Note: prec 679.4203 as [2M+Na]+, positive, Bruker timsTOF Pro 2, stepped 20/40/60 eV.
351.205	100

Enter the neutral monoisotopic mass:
328.2151
Anyone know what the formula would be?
C20H28N2O2
What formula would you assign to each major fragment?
351.205 C20H28N2NaO2+
